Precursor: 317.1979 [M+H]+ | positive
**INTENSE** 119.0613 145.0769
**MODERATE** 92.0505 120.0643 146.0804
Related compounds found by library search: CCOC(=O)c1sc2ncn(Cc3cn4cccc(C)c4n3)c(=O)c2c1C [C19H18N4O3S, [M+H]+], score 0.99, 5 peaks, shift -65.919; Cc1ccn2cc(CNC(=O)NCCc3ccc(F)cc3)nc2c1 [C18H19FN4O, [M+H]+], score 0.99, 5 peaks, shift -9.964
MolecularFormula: C17H24N4O2
Peak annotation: 145.0769 C9H9N2+, 119.0613 C7H7N2+, 92.0505 C6H6N+
Which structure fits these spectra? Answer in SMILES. CNC(=O)CC1(O)CCCN(Cc2cn3cccc(C)c3n2)C1
MS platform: Bruker timsTOF Pro 2
CE: 60 eV
CCS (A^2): 172.7
